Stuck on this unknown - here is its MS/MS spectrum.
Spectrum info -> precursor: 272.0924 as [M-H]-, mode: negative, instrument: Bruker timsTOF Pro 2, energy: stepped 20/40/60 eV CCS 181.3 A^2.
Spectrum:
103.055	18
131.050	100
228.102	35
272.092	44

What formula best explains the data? C15H15NO4. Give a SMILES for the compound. Cc1c(C(=O)N2CCC(C(=O)O)C2)oc2ccccc12.
